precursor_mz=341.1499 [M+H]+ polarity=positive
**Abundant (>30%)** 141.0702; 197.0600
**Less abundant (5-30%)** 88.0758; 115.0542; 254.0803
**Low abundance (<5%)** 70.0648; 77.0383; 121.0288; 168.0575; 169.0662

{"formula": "C19H20N2O4", "precursor_ion": "C19H21N2O4+", "fragments": "254.0803 C15H12NO3+; 197.0600 C13H9O2+; 169.0662 C12H9O+; 141.0702 C11H9+; 88.0758 C4H10NO+", "rdbe": "11", "groups": "amide; benzene ring; morpholine", "smiles": "O=C(NCC(=O)N1CCOCC1)c1ccc(Oc2ccccc2)cc1", "instrument": "Bruker timsTOF Pro 2", "collision_energy": "stepped 20/40/60 eV", "ccs": "189.5"}
